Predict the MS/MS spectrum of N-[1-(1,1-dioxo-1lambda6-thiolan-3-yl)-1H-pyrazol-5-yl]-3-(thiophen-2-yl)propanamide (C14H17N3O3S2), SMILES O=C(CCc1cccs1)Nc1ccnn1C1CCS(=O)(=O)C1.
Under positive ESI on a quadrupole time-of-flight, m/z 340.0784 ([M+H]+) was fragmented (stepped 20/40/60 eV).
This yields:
above 30% of base peak | 97.0113 [C5H5S+] / 202.0649 [C7H12N3O2S+] / 340.0790 [C14H18N3O3S2+]
5-30% | 84.0563 [C3H6N3+] / 119.0167 [C4H7O2S+] / 204.0595 [C10H10N3S+] / 222.0702 [C10H12N3OS+]
below 5% | 111.0267 [C6H7S+]
Collision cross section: 170.7
